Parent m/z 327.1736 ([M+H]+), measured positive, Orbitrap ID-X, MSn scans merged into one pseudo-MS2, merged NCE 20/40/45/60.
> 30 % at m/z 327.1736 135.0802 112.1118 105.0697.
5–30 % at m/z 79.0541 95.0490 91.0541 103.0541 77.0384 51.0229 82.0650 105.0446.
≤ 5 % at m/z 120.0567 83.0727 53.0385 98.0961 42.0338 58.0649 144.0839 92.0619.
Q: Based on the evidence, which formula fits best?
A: C16H26N2O3S
Q: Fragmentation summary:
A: 135.0802 C9H11O+, 112.1118 C7H14N+, 105.0697 C8H9+, 95.0490 C6H7O+, 79.0541 C6H7+
Q: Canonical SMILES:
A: COc1ccc(CCS(=O)(=O)NCC2CCN(C)CC2)cc1
